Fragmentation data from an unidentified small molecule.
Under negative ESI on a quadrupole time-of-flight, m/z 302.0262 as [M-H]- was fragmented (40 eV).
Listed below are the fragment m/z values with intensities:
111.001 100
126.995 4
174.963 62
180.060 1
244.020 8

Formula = C12H14ClNO4S
Smiles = c1cc(Cl)ccc1S(=O)(=O)N(CC(=O)O)CC1CC1
